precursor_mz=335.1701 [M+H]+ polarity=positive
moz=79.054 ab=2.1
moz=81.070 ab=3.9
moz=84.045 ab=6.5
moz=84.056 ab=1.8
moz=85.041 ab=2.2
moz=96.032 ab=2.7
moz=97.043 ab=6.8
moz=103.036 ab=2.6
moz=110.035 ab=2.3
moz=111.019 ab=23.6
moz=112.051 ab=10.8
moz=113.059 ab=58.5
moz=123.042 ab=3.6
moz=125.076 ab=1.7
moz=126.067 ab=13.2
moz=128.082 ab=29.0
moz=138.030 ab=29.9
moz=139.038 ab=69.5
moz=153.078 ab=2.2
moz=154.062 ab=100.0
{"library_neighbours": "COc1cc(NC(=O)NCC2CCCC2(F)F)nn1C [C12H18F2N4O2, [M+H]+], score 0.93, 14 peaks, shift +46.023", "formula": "C14H21F3N4O2", "fragments": "154.062 C6H8N3O2+; 138.030 C5H4N3O2+; 128.082 C5H10N3O+; 126.067 C5H8N3O+; 123.042 C5H6F3+; 112.051 C4H6N3O+; 84.045 C4H6NO+; 81.070 C6H9+", "groups": "methoxy, urea, pyrazole, trifluoromethyl", "smiles": "COc1cc(NC(=O)NC2CCCCC2CC(F)(F)F)nn1C", "instrument": "Bruker timsTOF Pro 2", "collision_energy": "60 eV", "ccs": "177.9"}
